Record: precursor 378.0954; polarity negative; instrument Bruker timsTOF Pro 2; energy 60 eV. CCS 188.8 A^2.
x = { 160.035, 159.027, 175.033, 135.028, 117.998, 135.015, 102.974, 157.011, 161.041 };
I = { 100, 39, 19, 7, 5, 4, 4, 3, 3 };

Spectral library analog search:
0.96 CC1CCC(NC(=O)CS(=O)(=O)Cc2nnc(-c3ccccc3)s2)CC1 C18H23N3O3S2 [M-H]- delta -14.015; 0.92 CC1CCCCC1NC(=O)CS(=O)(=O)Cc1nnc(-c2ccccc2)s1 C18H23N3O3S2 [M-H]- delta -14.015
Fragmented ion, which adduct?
[M-H]-
So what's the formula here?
C17H21N3O3S2
Major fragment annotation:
175.033 C9H7N2S-; 117.998 C3H4NO2S-; 102.974 C2HNO2S-
Substance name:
N-cyclohexyl-2-[(5-phenyl-1,3,4-thiadiazol-2-yl)methanesulfonyl]acetamide
Identify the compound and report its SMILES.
O=C(CS(=O)(=O)Cc1nnc(-c2ccccc2)s1)NC1CCCCC1
